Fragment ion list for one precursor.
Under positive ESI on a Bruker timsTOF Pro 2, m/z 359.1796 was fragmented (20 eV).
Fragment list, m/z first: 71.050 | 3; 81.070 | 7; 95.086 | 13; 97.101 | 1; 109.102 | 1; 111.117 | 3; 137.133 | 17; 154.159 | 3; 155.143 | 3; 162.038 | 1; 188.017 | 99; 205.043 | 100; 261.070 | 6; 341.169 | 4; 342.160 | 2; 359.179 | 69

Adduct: [M+H]+
Neutral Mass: 358.1715
Precursor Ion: C20H27N2O2S+
Fragments: 205.043 C10H9N2OS+; 188.017 C10H6NOS+; 137.133 C10H17+
Formula: C20H26N2O2S
Groups: amide; benzene ring; thiazole
Smiles: CCC(CC)C1CC(NC(=O)c2ccc(-c3cscn3)cc2)CCO1
